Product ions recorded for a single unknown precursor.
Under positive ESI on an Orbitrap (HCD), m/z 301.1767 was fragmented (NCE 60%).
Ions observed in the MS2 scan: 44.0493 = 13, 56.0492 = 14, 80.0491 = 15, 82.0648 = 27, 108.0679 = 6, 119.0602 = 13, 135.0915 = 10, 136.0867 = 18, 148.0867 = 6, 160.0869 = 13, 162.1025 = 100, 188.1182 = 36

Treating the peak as [M+H]+ leaves a neutral of 301.1767 - 1.0073 = 300.1694 Da.
At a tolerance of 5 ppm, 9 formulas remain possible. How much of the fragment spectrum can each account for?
C15H28N2S2 +0.1 ppm, 32%
C15H20N6O -1.5 ppm, 100%
C14H24N2O5 +3.0 ppm, 32%
The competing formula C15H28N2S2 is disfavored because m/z 162.1025, explained by C15H20N6O as C9H12N3+, is not a subformula ion of it.
Fragment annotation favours C15H20N6O, with a -1.5 ppm error and RDBE of 9.
Taking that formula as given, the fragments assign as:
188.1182 C11H14N3+, loss of C4H7N3O
162.1025 C9H12N3+, loss of C6H9N3O
160.0869 C9H10N3+, loss of C6H11N3O
136.0867 C7H10N3+, loss of C8H11N3O
119.0602 C7H7N2+, loss of C8H14N4O
82.0648 C5H8N+, loss of C10H13N5O
80.0491 C5H6N+, loss of C10H15N5O
56.0492 C3H6N+, loss of C12H15N5O
44.0493 C2H6N+, loss of C13H15N5O
Note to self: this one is Cc1nc(CN2CCN(c3ccc(C4CC4)nn3)CC2)no1, C15H20N6O.
